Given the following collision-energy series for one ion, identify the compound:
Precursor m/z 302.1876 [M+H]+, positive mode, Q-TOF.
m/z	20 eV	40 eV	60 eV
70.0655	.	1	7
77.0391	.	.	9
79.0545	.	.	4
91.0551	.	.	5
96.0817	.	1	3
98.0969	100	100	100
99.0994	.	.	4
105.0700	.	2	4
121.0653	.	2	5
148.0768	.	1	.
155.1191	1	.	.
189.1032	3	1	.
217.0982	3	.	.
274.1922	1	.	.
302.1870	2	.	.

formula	C17H23N3O2
name	N-({3-[(3,5-dimethylphenoxy)methyl]-1,2,4-oxadiazol-5-yl}methyl)-N-methylcyclobutanamine
smiles	Cc1cc(C)cc(OCc2noc(CN(C)C3CCC3)n2)c1
